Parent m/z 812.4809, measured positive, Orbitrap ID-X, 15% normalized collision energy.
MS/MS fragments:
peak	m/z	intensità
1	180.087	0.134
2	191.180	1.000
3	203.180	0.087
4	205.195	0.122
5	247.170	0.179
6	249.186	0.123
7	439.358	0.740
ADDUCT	[M+NH4]+
FORMULA	C42H66O14
SMILES	CC1(C)CCC2(C(=O)OC3OC(CO)C(O)C(O)C3O)CCC3(C)C(=CCC4C5(C)CCC(OC6OC(C(=O)O)C(O)C(O)C6O)C(C)(C)C5CCC43C)C2C1
NAME	Wedelin
REPORTED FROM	Panax japonicus, Chenopodium quinoa and others
